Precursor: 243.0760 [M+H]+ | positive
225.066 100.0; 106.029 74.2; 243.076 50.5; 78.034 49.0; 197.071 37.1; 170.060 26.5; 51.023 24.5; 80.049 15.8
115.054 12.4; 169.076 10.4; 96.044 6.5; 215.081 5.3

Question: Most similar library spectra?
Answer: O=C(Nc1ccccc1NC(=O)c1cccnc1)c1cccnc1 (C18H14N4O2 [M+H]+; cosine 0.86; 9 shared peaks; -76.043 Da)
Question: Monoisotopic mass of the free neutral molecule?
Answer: 242.0691
Question: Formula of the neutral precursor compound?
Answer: C13H10N2O3
Question: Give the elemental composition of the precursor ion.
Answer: C13H11N2O3+
Question: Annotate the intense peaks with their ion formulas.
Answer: 225.066 C13H9N2O2+, 197.071 C12H9N2O+, 106.029 C6H4NO+, 80.049 C5H6N+, 78.034 C5H4N+
Question: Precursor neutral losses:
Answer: H2O (water) to 225.066, CH2O2 (formic acid (or H2O + CO)) to 197.071
Question: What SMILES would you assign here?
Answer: O=C(O)c1cccc(NC(=O)c2cccnc2)c1
Question: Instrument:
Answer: Orbitrap ID-X, MSn scans merged into one pseudo-MS2
Question: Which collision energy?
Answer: NCE 20/30/40/60 merged
